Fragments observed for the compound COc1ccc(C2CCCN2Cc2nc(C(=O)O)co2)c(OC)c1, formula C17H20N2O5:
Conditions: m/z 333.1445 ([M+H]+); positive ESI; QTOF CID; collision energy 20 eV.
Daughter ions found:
151.0763 : 7 "C9H11O2+"; 191.1074 : 19 "C12H15O2+"; 195.0775 : 100 "C9H11N2O3+"; 220.1341 : 34 "C13H18NO2+"; 333.1453 : 10 "C17H21N2O5+"
